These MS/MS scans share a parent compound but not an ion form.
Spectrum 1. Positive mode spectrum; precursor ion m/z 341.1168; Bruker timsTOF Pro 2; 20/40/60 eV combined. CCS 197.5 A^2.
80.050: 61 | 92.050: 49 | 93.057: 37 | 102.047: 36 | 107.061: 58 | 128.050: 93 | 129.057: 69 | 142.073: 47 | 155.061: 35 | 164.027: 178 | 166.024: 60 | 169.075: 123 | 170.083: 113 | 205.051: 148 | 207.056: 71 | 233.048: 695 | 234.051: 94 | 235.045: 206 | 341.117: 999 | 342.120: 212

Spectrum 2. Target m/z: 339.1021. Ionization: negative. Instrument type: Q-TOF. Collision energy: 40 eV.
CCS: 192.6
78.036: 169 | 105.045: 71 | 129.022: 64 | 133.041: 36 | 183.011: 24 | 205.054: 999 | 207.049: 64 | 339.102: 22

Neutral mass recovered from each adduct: 340.1095 from 341.1168 as [M+H]+, 340.1094 from 339.1021 as [M-H]-.
- What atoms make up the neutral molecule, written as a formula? C18H17ClN4O
- Give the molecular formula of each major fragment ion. from the [M-H]- precursor, 205.054 C11H10ClN2-; 133.041 C7H5N2O-; 129.022 C5H6ClN2-; 105.045 C6H5N2-; 78.036 C5H4N-
- Elucidated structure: Cc1nn(-c2ccc(C(=O)NCc3ccncc3)cc2)c(C)c1Cl
